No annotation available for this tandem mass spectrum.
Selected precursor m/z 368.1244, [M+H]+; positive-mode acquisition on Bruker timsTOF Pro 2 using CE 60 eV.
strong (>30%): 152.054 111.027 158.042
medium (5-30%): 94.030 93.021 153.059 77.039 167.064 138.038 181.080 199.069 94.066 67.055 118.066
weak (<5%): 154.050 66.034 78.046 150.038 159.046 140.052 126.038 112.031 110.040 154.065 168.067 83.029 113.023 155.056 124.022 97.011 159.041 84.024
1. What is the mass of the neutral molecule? 367.1166
2. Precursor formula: C17H20F2N3O2S+
3. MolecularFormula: C17H19F2N3O2S
4. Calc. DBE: 9
5. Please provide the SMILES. Cc1nc2c(s1)C(N(C)C(=O)c1cccc(OCC(F)F)n1)CCC2
